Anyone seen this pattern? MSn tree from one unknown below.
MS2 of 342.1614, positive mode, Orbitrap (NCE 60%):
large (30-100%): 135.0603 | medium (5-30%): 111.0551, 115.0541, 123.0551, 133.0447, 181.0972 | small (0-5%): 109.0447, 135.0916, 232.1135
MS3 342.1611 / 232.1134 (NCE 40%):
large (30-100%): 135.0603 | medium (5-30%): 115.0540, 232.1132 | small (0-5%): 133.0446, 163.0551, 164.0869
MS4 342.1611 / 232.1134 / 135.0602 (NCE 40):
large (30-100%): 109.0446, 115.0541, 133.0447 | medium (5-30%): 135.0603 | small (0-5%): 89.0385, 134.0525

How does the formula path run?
C19H21FN3O2+, minus C5H6N2O gives C14H15FNO+, minus C5H7NO gives C9H8F+
{"adduct": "[M+H]+", "formula": "C19H20FN3O2", "smiles": "Cc1ccc(=O)n(CC2CN(C(=O)C3(c4ccc(F)cc4)CC3)C2)n1", "name": "2-({1-[1-(4-fluorophenyl)cyclopropanecarbonyl]azetidin-3-yl}methyl)-6-methyl-2,3-dihydropyridazin-3-one"}
